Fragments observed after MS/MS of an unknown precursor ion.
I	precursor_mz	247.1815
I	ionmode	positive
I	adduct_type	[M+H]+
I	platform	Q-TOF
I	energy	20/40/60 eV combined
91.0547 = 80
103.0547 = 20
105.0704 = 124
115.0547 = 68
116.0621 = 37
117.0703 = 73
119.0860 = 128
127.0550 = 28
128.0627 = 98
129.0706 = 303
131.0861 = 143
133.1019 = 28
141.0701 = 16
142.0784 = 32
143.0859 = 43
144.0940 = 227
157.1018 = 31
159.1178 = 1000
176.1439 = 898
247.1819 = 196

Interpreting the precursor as [M+H]+ gives M = 247.1815 - 1.0073, i.e. 246.1742 Da.
Candidate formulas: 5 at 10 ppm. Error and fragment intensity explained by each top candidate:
C12H23FN2O2 -0.5 ppm, 0%
C13H27O2P -2.6 ppm, 0%
C14H27ClO -3.3 ppm, 0%
C15H22N2O +4.1 ppm, 98%
C12H26N2OS -9.6 ppm, 0%
The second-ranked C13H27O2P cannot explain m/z 176.1439, whereas C15H22N2O assigns it as C12H18N+.
Going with C15H22N2O here - most fragments fit it, +4.1 ppm off, RDBE 6.
Main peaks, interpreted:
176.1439 C12H18N+, loss of C3H5NO
159.1178 C12H15+, loss of C3H8N2O
144.0940 C11H12+, loss of C4H11N2O
131.0861 C10H11+, loss of C5H12N2O
129.0706 C10H9+, loss of C5H14N2O
119.0860 C9H11+, loss of C6H12N2O
105.0704 C8H9+, loss of C7H14N2O
Bond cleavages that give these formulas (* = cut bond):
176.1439 *N1CCCC1c1cc(C)ccc1C
159.1178 *CCCC(*)c1cc(C)ccc1C
144.0940 *CCC(*)c1cc(C)ccc1C
131.0861 *CC(*)c1cc(C)ccc1C
The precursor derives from 2-amino-1-[2-(2,5-dimethylphenyl)pyrrolidin-1-yl]propan-1-one (C15H22N2O), SMILES Cc1ccc(C)c(C2CCCN2C(=O)C(C)N)c1.
